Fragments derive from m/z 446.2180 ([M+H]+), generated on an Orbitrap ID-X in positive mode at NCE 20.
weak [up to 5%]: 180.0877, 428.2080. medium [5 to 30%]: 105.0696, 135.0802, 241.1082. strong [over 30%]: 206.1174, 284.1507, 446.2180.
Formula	C25H27N5O3
Smiles	CCOc1ccc(CC(=O)NCCn2ncc3c(=O)n(Cc4ccccc4C)cnc32)cc1
